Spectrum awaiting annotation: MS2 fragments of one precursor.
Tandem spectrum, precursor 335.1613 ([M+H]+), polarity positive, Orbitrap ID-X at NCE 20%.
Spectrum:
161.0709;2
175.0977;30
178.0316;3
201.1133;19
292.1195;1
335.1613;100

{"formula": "C18H18N6O", "smiles": "c1ccc2nc(N3CCN(c4nccn5nc(C)cc45)CC3)oc2c1", "name": "2-(4-{2-methylpyrazolo[1,5-a]pyrazin-4-yl}piperazin-1-yl)-1,3-benzoxazole"}
